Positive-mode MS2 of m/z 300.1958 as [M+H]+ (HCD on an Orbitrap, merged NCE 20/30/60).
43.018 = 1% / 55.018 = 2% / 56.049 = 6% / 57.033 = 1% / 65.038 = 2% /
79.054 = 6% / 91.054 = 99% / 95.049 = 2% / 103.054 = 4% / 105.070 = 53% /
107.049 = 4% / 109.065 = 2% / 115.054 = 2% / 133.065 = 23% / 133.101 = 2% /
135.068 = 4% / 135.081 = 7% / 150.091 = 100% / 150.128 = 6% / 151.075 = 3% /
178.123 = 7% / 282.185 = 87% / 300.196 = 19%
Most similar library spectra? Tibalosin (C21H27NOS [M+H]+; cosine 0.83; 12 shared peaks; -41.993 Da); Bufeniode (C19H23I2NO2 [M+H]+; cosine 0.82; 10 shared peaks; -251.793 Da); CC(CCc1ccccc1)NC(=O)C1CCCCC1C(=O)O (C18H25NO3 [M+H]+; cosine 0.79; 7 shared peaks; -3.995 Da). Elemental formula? C19H25NO2. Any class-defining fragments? 91.054 = benzyl/tropylium. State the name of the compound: Lopac-N-153. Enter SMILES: CC(CCc1ccccc1)NC(C)C(O)c1ccc(O)cc1.
